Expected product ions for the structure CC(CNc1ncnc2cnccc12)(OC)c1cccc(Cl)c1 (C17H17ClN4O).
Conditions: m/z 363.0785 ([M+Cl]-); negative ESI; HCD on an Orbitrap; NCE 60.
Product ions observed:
strong (>30%): 158.0590 [C8H6N4-] 268.0640 [C15H11ClN3-] 295.0743 [C16H12ClN4-]
medium (5-30%): 41.9981
